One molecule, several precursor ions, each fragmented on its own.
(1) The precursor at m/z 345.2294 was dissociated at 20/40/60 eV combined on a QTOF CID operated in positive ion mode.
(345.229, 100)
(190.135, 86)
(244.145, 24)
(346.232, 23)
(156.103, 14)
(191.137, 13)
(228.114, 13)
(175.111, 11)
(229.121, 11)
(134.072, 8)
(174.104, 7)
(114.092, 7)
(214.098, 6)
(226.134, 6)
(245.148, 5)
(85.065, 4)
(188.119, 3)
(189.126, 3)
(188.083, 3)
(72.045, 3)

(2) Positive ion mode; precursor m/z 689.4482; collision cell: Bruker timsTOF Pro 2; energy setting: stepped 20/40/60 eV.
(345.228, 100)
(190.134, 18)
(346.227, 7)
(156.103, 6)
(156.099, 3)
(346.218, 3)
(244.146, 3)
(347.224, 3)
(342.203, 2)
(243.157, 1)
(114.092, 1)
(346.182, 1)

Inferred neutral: 344.2221 from 345.2294 as [M+H]+, 344.2205 from 689.4482 as [2M+H]+
formula: C19H28N4O2
fragments: from the [M+H]+ precursor, 244.145 C14H18N3O+, 228.114 C13H14N3O+, 190.135 C11H16N3+, 156.103 C8H14NO2+, 134.072 C7H8N3+
smiles: CC(C)(C)C(=O)NCCC(=O)Nc1ccc2[nH]c(C(C)(C)C)nc2c1
name: N-{2-[(2-tert-butyl-1H-1,3-benzodiazol-5-yl)carbamoyl]ethyl}-2,2-dimethylpropanamide
